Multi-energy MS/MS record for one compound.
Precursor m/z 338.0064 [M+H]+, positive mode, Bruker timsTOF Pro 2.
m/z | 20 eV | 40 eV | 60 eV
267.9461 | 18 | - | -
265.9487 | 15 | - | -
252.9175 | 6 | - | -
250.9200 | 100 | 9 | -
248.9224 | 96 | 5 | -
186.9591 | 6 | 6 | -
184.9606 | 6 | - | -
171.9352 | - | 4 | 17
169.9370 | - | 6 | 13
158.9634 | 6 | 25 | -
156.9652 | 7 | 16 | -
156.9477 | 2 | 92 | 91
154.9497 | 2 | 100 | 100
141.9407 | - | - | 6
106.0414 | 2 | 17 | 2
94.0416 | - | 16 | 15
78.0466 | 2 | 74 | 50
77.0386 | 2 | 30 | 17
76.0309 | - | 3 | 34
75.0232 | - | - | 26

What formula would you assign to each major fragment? 265.9487 C7H9BrNO3S+; 248.9224 C7H6BrO3S+; 169.9370 C6H3BrO+; 156.9652 C6H6Br+; 154.9497 C6H4Br+; 106.0414 C7H6O+; 78.0466 C6H6+; 77.0386 C6H5+. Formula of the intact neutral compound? C11H16BrNO4S. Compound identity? 5-bromo-N-(1-hydroxybutan-2-yl)-2-methoxybenzene-1-sulfonamide. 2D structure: O=S(=O)(NC(CC)CO)c1cc(Br)ccc1OC.
